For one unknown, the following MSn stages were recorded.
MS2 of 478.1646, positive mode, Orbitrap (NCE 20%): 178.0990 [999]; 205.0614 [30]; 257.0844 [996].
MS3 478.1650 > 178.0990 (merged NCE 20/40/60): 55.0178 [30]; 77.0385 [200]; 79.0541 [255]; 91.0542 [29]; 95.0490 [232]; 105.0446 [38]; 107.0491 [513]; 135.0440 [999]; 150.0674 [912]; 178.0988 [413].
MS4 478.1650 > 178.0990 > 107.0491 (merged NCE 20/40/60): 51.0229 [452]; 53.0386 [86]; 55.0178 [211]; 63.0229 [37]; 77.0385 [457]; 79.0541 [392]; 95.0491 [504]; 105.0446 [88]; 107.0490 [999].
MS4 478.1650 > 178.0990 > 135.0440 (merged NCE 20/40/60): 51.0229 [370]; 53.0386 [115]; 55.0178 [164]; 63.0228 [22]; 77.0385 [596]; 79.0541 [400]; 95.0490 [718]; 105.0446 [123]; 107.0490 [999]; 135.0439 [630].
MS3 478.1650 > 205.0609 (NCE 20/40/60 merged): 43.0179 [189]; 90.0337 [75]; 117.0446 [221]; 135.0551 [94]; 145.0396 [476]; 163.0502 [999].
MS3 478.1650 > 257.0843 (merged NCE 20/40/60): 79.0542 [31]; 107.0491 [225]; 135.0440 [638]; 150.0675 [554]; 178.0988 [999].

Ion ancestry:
C22H28N3O7S+ -(C11H14N3O5S)-> C11H14O2+ -(C4H7O)-> C7H7O+
C22H28N3O7S+ -(C11H14N3O5S)-> C11H14O2+ -(C3H7)-> C8H7O2+
C22H28N3O7S+ -(C12H19NO4S)-> C10H9N2O3+
C22H28N3O7S+ -(C10H11N3O3)-> C12H17O4S+
ADDUCT	[M+NH4]+
FORMULA	C22H24N2O7S
NAME	Apremilast
SMILES	CCOc1cc(C(CS(C)(=O)=O)N2C(=O)c3cccc(NC(C)=O)c3C2=O)ccc1OC
